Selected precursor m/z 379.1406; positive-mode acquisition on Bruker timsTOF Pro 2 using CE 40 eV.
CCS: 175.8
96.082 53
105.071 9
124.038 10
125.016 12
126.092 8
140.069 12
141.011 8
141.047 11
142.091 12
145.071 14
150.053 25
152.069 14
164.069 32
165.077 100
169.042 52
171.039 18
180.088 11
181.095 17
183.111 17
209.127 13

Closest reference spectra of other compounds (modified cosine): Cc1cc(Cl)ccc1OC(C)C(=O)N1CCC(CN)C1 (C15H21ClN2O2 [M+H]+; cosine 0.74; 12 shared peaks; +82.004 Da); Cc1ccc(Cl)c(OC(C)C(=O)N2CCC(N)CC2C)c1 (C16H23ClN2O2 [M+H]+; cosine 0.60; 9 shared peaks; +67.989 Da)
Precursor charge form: [M+H]+
Formulas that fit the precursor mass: C17H22ClF3N2O2 (+3.0 ppm), C10H24F2N6O3S2 (+3.7 ppm), C16H26O8S (-4.0 ppm), C15H16F2N8O2 (-8.2 ppm), C10H28ClN6O3PS (-9.7 ppm); 124 CHNOPSFCl formulas within 10 ppm
Determine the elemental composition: C17H22ClF3N2O2
Label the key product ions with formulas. 209.127 C9H16F3N2+, 183.111 C7H14F3N2+, 181.095 C7H12F3N2+, 164.069 C7H9F3N+, 152.069 C6H9F3N+, 150.053 C6H7F3N+, 145.071 C7H9F2N+, 96.082 C6H10N+
Candidate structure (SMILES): C1CN(CC(F)(F)F)CCCN1C(=O)C(C)Oc1ccc(Cl)cc1C
